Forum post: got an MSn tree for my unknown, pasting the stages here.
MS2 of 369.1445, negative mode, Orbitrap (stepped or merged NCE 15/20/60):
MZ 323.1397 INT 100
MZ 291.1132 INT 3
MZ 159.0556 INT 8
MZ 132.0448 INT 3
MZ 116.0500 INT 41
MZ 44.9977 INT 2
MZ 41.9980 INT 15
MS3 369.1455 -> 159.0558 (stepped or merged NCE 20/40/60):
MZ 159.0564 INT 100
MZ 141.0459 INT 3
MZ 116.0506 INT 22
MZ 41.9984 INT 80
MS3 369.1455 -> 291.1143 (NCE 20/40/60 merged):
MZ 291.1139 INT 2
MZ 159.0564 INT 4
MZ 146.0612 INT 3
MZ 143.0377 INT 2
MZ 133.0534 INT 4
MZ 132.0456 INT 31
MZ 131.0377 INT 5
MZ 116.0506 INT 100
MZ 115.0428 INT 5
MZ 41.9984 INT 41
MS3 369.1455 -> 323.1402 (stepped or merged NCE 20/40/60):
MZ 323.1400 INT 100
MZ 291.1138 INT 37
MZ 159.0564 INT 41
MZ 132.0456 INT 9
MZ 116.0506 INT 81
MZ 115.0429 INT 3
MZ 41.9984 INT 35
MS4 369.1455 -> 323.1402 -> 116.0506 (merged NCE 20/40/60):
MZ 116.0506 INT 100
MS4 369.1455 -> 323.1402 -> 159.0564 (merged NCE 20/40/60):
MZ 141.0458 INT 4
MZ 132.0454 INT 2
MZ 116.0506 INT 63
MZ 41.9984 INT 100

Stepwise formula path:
C20H21N2O5- -(C11H14O4)-> C9H7N2O-
C20H21N2O5- -(C2H6O3)-> C18H15N2O2-
C20H21N2O5- -(CH2O2)-> C19H19N2O3- -(C11H13NO3)-> C8H6N-
C20H21N2O5- -(CH2O2)-> C19H19N2O3- -(C10H12O2)-> C9H7N2O-
Q: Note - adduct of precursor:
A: [M+HCOO]-
Q: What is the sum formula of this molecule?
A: C19H20N2O3
Q: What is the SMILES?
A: COc1cccc(C(CNC(=O)c2cc3ccccc3[nH]2)OC)c1
